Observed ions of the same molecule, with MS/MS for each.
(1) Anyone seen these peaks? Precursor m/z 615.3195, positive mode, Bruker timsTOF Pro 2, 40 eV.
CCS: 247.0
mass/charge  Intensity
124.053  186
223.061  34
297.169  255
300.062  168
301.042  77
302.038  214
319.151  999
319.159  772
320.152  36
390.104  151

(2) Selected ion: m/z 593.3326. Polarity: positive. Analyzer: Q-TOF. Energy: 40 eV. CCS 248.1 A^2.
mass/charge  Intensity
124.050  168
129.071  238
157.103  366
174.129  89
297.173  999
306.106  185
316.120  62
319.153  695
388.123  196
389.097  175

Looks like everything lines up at 296.1651 from 615.3195 as [2M+Na]+, 296.1627 from 593.3326 as [2M+H]+ neutral.
Give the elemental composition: C17H20N4O. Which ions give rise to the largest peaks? from the [2M+Na]+ precursor, 319.151 C17H20N4NaO+. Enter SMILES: Cn1cc(NC(=O)N2CC3(CCC3)C2c2ccccc2)cn1.
